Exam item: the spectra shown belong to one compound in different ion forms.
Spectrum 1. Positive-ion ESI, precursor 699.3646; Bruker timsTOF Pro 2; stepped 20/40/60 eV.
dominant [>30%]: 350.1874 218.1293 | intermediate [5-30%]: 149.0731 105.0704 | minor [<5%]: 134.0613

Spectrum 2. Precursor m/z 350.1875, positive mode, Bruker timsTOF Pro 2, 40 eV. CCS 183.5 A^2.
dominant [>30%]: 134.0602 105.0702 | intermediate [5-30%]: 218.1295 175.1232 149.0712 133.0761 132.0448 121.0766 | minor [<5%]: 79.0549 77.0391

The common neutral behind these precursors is 349.1787 from 699.3646 as [2M+H]+; 349.1802 from 350.1875 as [M+H]+.
1. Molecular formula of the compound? C21H23N3O2
2. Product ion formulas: from the [2M+H]+ precursor, 350.1874 C21H24N3O2+; 218.1293 C12H16N3O+; 105.0704 C8H9+
3. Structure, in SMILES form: Cc1ccc(CC(=O)Nc2c(C)cccc2-c2nc(C(C)C)no2)cc1
4. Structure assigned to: N-{2-methyl-6-[3-(propan-2-yl)-1,2,4-oxadiazol-5-yl]phenyl}-2-(4-methylphenyl)acetamide
